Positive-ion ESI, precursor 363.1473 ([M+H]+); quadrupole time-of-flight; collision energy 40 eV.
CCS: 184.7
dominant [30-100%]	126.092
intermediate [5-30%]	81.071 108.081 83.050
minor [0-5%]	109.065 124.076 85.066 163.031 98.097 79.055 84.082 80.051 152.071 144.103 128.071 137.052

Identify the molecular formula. C17H19FN4O4. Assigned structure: O=C(O)CC1CCCN(C(=O)NCc2nc(-c3cccc(F)c3)no2)C1. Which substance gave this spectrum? 2-[1-({[3-(3-fluorophenyl)-1,2,4-oxadiazol-5-yl]methyl}carbamoyl)piperidin-3-yl]acetic acid.
